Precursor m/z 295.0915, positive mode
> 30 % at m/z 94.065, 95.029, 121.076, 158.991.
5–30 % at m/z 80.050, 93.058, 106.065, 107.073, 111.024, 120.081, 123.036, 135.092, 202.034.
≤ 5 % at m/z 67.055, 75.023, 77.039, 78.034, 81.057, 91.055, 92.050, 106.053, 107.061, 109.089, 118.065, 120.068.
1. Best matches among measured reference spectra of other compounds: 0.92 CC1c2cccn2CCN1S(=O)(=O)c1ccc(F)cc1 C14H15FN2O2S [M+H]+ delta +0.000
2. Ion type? [M+H]+
3. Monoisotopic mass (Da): 294.0838
4. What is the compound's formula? C14H15FN2O2S
5. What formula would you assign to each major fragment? 158.991 C6H4FO2S+, 121.076 C7H9N2+, 94.065 C6H8N+
6. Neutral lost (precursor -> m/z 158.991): C8H12N2
7. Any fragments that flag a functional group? 77.039 = phenyl
8. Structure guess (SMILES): CC1c2cccn2CCN1S(=O)(=O)c1ccccc1F
9. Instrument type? Bruker timsTOF Pro 2
10. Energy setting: 40 eV
11. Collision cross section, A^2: 160.0
